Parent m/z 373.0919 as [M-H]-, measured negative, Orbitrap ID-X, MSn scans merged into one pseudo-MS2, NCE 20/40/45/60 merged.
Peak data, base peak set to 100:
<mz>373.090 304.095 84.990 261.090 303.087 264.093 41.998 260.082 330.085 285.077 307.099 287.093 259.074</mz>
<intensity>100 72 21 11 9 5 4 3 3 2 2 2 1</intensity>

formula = C18H13F3N4O2
smiles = NC(=O)c1cccc(-c2cc(Nc3ccc(OC(F)(F)F)cc3)ncn2)c1
name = GNF-2
